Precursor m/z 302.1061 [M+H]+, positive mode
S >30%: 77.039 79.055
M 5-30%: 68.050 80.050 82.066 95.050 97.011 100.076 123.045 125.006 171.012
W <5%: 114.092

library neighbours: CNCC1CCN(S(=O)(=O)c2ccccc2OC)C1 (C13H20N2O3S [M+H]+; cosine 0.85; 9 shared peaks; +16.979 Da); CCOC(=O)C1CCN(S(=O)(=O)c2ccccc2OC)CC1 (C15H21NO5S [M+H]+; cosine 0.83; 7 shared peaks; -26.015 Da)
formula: C13H19NO5S
precursor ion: C13H20NO5S+
diagnostic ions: 77.039 = phenyl
smiles: O=S(=O)(c1ccccc1OC)N1CC(OC)CC1CO
instrument: Bruker timsTOF Pro 2
collision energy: 40 eV
ccs: 159.1
